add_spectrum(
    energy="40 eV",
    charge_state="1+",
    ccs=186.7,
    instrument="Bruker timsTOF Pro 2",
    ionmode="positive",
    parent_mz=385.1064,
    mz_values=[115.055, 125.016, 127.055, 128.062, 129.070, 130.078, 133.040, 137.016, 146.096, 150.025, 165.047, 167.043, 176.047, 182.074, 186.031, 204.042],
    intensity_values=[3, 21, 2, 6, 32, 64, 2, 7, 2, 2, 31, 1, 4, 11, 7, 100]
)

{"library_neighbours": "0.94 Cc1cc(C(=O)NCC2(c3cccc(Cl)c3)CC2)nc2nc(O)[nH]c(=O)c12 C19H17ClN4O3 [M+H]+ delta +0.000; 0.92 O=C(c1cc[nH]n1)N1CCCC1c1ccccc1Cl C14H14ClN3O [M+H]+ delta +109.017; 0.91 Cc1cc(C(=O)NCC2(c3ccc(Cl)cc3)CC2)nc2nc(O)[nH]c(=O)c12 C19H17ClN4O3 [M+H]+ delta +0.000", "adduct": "[M+H]+", "candidate_formulas": "C19H17ClN4O3 (+0.5 ppm), C19H20Cl2F2N2 (+5.1 ppm), C20H15ClF2N4 (+9.9 ppm); 172 CHNOPSFCl formulas within 10 ppm", "formula": "C19H17ClN4O3", "fragments": "182.074 C10H13ClN+, 165.047 C10H10Cl+, 130.078 C10H10+, 129.070 C10H9+, 125.016 C7H6Cl+", "diagnostic_ions": "125.016 = chlorobenzyl", "groups": "amide; benzene ring; pyridine; pyrimidine; aryl chloride", "smiles": "Cc1cc(C(=O)NCC2(c3ccccc3Cl)CC2)nc2nc(O)[nH]c(=O)c12"}
